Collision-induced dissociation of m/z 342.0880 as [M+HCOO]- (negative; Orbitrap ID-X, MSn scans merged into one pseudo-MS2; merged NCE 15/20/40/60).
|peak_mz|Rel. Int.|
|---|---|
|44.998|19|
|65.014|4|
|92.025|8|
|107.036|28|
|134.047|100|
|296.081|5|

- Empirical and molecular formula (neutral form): C11H15N5O3S
- Which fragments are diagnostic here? 134.047 = deprotonated adenine
- Class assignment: Nucleosides, nucleotides, and analogues > 5-deoxyribonucleosides > 5-deoxy-5-thionucleosides
- Biosynthetic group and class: Carbohydrates / Nucleosides
- Candidate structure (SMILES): CSCC1OC(n2cnc3c(N)ncnc32)C(O)C1O
- Substance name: 2-(6-aminopurin-9-yl)-5-(methylsulfanylmethyl)oxolane-3,4-diol
